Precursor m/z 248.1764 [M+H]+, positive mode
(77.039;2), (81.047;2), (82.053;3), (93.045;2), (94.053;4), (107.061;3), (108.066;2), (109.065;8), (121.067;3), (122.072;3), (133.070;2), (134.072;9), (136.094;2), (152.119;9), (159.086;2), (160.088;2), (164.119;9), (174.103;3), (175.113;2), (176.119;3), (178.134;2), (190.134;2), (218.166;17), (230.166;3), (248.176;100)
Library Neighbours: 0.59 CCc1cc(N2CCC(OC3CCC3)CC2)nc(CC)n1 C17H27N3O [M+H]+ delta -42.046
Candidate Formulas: C11H22FN3O2 (-1.9 ppm), C14H21N3O (+2.7 ppm), C13H26ClNO (-4.7 ppm); 5 CHNOPSFCl formulas within 10 ppm
Formula: C14H21N3O
Fragments: 218.166 C13H20N3+; 164.119 C9H14N3+; 152.119 C8H14N3+
Groups: alcohol; piperidine; pyrrolidine; pyrimidine
Name: {3-[6-(2-methylpropyl)pyrimidin-4-yl]-3-azabicyclo[3.1.0]hexan-1-yl}methanol
Smiles: CC(C)Cc1cc(N2CC3CC3(CO)C2)ncn1
Instrument: Bruker timsTOF Pro 2
Collision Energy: stepped 20/40/60 eV
